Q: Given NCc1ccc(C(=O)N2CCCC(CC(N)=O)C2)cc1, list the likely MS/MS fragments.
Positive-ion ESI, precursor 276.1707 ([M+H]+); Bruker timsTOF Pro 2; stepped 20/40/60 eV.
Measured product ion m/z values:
S [over 30%] | 134.061 [C8H8NO+] 259.145 [C15H19N2O2+]
M [5 to 30%] | 77.039 [C6H5+] 89.039 [C7H5+] 91.055 [C7H7+] 105.034 [C7H5O+] 106.066 [C7H8N+] 116.050 [C8H6N+] 125.108 [C7H13N2+] 276.171 [C15H22N3O2+]
W [up to 5%] | 79.055 [C6H7+] 241.134 [C15H17N2O+]
